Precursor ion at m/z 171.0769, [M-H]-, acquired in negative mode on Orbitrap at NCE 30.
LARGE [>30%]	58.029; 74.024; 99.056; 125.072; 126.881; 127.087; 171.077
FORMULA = C7H12N2O3
SMILES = O=C(O)CNC(=O)C1CCCN1
NAME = H-pro-gly-oh
